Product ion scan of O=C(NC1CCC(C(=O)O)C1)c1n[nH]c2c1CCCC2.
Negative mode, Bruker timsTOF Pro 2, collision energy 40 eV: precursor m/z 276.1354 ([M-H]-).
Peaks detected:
[110.061, 15%] [111.045, 10%] [119.061, 34%] [121.077, 100%] [128.071, 40%] [146.072, 7%] [154.051, 13%] [164.083, 11%] [186.104, 16%] [214.134, 12%] [258.124, 19%] [276.135, 20%]
CCS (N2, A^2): 241.4
